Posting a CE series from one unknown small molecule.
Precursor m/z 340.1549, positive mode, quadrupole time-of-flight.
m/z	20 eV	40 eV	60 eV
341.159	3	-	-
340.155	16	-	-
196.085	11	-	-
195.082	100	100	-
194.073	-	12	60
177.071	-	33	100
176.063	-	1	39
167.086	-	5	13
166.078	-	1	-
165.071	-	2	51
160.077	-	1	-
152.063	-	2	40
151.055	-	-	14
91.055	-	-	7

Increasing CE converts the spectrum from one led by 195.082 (C14H11O+) to one led by 177.071 (C14H9+).
Adduct: [M+H]+
Formula: C20H21NO4
Smiles: O=C(O)CC1CN(C(=O)c2ccccc2Cc2ccccc2)CCO1
